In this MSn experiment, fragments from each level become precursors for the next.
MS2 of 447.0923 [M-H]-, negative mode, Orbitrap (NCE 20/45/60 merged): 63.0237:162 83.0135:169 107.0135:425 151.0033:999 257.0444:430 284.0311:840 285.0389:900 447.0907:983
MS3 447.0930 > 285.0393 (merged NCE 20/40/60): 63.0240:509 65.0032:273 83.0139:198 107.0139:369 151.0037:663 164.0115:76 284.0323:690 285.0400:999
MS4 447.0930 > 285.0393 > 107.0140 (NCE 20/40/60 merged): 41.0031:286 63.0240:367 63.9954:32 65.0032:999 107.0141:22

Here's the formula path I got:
C21H19O11- -(C6H10O5)-> C15H9O6- -(C9H6O4)-> C6H3O2-
What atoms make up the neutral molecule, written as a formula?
C21H20O11
Chemical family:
Flavonoid glycosides
Give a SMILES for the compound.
o1c(-c2ccc(O)cc2)c(O)c(=O)c2c(O)cc(OC3OC(CO)C(O)C(O)C3O)cc12
